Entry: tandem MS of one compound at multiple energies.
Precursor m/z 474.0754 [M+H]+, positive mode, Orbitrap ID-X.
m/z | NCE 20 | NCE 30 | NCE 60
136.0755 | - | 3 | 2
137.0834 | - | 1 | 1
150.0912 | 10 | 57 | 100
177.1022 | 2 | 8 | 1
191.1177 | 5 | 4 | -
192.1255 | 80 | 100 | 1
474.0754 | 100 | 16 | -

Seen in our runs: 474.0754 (C19H19F3N3O4S2+) tops the low-energy scan, 150.0912 (C9H12NO+) tops the high-energy scan.
Q: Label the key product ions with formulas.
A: 192.1255 C11H16N2O+, 150.0912 C9H12NO+
Q: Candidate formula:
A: C19H18F3N3O4S2
Q: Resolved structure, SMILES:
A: COc1cccc(N2CCN(S(=O)(=O)c3cc(-c4cc(C(F)(F)F)on4)cs3)CC2)c1
Q: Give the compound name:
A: 1-(3-METHOXYPHENYL)-4-({4-[5-(TRIFLUOROMETHYL)-1,2-OXAZOL-3-YL]THIOPHEN-2-YL}SULFONYL)PIPERAZINE
